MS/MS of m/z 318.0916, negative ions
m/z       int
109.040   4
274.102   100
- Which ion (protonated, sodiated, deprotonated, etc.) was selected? [M-H]-
- Formula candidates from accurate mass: C15H17N3O3S (-0.6 ppm), C12H21ClF3NOS (+1.3 ppm), C9H20Cl2FN5O2 (+3.3 ppm), C15H15ClFN5 (-3.5 ppm), C16H18NO4P (+4.8 ppm); 31 CHNOPSFCl formulas within 5 ppm
- Determine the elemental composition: C15H17N3O3S
- Which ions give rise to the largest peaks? 274.102 C14H16N3OS-; 109.040 C5H5N2O-
- Functional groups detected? carboxylic acid; amide; piperidine; thiazole
- Write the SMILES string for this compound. Cc1nc(C2CCN(C(=O)c3ccc[nH]3)CC2)sc1C(=O)O
- Instrument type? Orbitrap ID-X
- Collision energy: NCE 20
